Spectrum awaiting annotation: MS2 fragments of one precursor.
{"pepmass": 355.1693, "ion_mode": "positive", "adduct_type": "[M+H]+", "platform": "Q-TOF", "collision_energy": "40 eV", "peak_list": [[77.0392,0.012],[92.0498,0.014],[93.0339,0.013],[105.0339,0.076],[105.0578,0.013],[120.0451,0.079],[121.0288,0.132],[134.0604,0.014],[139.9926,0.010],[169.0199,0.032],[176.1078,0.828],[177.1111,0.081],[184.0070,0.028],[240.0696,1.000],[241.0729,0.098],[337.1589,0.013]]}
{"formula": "C17H26N2O4S", "smiles": "CC(C)CNS(=O)(=O)c1ccc(C(=O)N2CCC(C)C(O)C2)cc1"}
